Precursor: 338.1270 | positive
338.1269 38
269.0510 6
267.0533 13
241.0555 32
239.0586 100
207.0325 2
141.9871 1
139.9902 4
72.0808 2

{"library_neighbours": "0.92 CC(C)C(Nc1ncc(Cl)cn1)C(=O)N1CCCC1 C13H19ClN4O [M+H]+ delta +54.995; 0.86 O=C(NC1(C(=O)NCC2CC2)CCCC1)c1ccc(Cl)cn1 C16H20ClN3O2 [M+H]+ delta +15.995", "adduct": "[M+H]+", "neutral_mass": "337.1193", "formula": "C16H20ClN3O3", "fragments": "267.0533 C12H12ClN2O3+; 239.0586 C11H12ClN2O2+; 139.9902 C6H3ClNO+", "smiles": "c1nccc(C(=O)N2CC(OC)CC2C(=O)N2CCCC2)c1Cl", "instrument": "Bruker timsTOF Pro 2", "collision_energy": "20 eV", "ccs": "173.5"}
